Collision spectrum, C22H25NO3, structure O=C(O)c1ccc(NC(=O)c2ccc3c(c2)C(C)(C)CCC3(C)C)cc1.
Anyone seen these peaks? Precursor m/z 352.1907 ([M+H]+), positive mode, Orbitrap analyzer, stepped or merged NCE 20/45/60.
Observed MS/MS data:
91.0540:13 105.0697:11 119.0854:11[C9H11+] 131.0490:7 131.0855:9[C10H11+] 133.1010:7[C10H13+] 136.0391:10[C7H6NO2+] 145.0648:15[C10H9O+] 145.1011:11[C11H13+] 164.0343:14[C8H6NO3+] 172.1248:8[C13H16+] 200.1198:8[C14H16O+] 215.1435:100[C15H19O+] 282.1137:8[C17H16NO3+] 352.1908:57[C22H26NO3+]
